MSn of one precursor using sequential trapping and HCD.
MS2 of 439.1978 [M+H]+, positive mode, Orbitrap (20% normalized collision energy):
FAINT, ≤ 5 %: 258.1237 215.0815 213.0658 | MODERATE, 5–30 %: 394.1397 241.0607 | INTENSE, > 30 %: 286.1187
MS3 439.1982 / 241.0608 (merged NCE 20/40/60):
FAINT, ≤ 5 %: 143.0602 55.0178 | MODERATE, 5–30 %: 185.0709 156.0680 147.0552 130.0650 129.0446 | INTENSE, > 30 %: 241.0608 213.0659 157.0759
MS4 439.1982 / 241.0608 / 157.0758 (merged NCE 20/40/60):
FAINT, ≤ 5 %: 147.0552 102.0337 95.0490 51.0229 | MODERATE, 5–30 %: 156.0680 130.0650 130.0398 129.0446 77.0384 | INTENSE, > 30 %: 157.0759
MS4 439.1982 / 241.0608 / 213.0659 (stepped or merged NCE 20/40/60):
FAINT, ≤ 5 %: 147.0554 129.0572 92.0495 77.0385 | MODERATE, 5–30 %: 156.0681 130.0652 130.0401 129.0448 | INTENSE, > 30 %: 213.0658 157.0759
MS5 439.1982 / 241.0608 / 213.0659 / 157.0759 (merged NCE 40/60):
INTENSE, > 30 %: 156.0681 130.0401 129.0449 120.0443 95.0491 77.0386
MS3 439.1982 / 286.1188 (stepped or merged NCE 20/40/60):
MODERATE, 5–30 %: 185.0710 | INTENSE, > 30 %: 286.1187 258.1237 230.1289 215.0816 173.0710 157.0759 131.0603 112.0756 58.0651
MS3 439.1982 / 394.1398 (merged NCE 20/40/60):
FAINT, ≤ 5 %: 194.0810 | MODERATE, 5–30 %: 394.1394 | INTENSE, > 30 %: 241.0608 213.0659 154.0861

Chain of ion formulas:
C23H27N4O5+, minus C10H18N2O2 gives C13H9N2O3+, minus C3O3 gives C10H9N2+
C23H27N4O5+, minus C10H18N2O2 gives C13H9N2O3+, minus CO gives C12H9N2O2+, minus C2O2 gives C10H9N2+
C23H27N4O5+, minus C8H11NO2 gives C15H16N3O3+
C23H27N4O5+, minus C2H7N gives C21H20N3O5+
1. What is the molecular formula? C23H26N4O5
2. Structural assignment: CCNC(=O)CCc1nc2ccccc2n(CC(=O)Nc2cc(OC)cc(OC)c2)c1=O
3. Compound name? 3-(4-{[(3,5-DIMETHOXYPHENYL)CARBAMOYL]METHYL}-3-OXO-3,4-DIHYDROQUINOXALIN-2-YL)-N-ETHYLPROPANAMIDE
